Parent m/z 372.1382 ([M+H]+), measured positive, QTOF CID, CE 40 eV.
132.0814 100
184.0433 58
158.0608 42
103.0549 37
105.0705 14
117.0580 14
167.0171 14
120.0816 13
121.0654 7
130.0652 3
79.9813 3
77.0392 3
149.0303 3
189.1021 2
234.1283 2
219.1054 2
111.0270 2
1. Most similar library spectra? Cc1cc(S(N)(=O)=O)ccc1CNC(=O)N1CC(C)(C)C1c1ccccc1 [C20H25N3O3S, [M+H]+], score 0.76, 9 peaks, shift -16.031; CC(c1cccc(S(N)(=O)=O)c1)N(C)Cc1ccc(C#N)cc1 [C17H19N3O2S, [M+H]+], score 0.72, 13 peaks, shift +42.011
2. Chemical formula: C19H21N3O3S
3. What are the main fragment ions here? 184.0433 C8H10NO2S+; 167.0171 C8H7O2S+; 158.0608 C10H8NO+; 132.0814 C9H10N+; 130.0652 C9H8N+; 117.0580 C8H7N+; 105.0705 C8H9+; 103.0549 C8H7+
4. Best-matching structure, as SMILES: Cc1ccc2cc(C(=O)N(C)C(C)c3cccc(S(N)(=O)=O)c3)[nH]c2c1
